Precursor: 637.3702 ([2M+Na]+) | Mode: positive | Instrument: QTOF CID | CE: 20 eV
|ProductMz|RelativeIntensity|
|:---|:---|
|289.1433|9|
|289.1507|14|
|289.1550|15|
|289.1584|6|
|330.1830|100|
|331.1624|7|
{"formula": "C16H25N3O3", "fragments": "289.1550 C16H21N2O3+", "smiles": "Cc1noc(C)c1N(C)CC(=O)N1CCOC2CCCCC21", "name": "2-[(3,5-dimethyl-1,2-oxazol-4-yl)(methyl)amino]-1-(octahydro-2H-1,4-benzoxazin-4-yl)ethan-1-one"}
